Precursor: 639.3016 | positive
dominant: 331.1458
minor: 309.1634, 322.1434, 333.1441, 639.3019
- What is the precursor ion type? [2M+Na]+
- Molecular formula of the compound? C16H24N2O2S
- formula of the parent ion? C32H48N4NaO4S2+
- MS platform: Bruker timsTOF Pro 2
- CE: 20 eV
- Collision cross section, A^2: 260.2
